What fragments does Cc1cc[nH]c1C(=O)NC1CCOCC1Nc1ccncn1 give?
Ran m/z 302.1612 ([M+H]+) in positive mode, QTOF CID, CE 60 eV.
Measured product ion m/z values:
80.0503[14%] C5H6N+ | 81.0455[13%] C4H5N2+ | 82.0660[6%] C5H8N+ | 83.0501[19%] C5H7O+ | 95.0612[20%] C5H7N2+ | 96.0565[91%] C4H6N3+ | 100.0762[10%] C5H10NO+ | 108.0509[100%] | 120.0564[6%] C6H6N3+ | 121.0767[6%] C7H9N2+ | 122.0718[26%] C6H8N3+ | 148.0877[11%] C8H10N3+ | 150.0670[19%] C7H8N3O+ | 151.0870[10%] C8H11N2O+ | 178.0985[17%] C9H12N3O+ | 195.1248[6%] C9H15N4O+
Ion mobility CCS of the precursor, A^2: 174.8
